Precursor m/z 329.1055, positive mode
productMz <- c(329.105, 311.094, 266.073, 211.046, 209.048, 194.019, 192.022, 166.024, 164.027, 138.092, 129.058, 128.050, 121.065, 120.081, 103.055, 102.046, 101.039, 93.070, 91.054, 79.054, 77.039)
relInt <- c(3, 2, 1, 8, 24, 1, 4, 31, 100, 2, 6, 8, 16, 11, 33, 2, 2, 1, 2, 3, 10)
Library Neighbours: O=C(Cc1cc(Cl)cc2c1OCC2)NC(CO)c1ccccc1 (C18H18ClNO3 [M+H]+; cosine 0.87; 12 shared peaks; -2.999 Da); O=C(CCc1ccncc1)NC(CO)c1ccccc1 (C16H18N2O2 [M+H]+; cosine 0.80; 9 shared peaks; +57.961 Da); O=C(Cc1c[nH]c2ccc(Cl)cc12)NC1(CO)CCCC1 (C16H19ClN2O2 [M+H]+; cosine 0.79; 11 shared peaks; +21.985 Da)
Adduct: [M+H]+
Candidate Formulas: C10H19Cl2FN6O (+0.2 ppm), C18H17ClN2O2 (+1.1 ppm), C17H17N2O3P (+1.7 ppm), C8H18ClFN8OS (-4.5 ppm); 70 CHNOPSFCl formulas within 10 ppm
Formula: C18H17ClN2O2
Precursor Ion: C18H18ClN2O2+
Smiles: c1(CC(=O)NC(CO)c2ccccc2)c[nH]c2ccc(Cl)cc12
Instrument: Bruker timsTOF Pro 2
Collision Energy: stepped 20/40/60 eV
Ccs: 171.9
